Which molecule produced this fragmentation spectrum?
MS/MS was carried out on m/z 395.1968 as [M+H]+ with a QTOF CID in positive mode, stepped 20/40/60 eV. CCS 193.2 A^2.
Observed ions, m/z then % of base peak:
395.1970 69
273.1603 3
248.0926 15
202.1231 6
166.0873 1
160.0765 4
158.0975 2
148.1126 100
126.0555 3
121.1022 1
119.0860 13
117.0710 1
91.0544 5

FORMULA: C23H26N2O4
SMILES: Cc1cc(C)c(N2CC(C(=O)N3CCOc4cc(O)ccc4C3)CC2=O)c(C)c1
NAME: 4-(8-hydroxy-2,3,4,5-tetrahydro-1,4-benzoxazepine-4-carbonyl)-1-(2,4,6-trimethylphenyl)pyrrolidin-2-one
